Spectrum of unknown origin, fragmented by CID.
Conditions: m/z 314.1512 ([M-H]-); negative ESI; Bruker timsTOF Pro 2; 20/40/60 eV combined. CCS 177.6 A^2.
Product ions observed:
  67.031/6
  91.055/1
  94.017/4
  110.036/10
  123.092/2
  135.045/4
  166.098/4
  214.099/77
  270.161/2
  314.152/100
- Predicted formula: C17H21N3O3
- Structure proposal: C(=O)(O)c1ccc(CCNC(=O)c2cnn(C(C)(C)C)c2)cc1
